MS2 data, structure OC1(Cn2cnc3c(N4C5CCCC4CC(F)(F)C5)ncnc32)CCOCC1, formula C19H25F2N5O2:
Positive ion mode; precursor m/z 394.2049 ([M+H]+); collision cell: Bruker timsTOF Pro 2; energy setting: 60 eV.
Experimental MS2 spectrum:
+++, above 30% of base peak | 174.078, 200.094, 260.131
++, 5-30% | 77.039, 79.054, 99.061, 105.070, 136.062, 162.078, 240.125, 280.137, 288.145, 314.161, 326.176, 346.184
Collision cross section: 192.5
